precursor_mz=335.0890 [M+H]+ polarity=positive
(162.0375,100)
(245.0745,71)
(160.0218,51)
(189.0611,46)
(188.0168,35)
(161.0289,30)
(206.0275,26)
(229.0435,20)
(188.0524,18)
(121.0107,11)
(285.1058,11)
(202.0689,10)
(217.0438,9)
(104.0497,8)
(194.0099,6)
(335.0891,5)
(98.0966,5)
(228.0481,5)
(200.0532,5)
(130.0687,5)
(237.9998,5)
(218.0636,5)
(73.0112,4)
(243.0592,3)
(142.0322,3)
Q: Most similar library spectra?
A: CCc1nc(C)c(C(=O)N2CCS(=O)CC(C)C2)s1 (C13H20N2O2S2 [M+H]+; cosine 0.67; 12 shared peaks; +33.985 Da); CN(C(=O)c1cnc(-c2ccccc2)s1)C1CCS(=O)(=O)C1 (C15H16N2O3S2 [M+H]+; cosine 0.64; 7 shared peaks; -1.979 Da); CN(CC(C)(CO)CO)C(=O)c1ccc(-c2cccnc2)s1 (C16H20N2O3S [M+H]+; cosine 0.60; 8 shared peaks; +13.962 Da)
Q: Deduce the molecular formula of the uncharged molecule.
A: C16H18N2O2S2
Q: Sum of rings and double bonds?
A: 9
Q: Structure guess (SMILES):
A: CC1CN(C(=O)c2cnc(-c3ccccc3)s2)CC(C)S1=O
Q: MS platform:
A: Bruker timsTOF Pro 2
Q: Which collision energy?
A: 40 eV
Q: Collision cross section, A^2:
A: 177.5
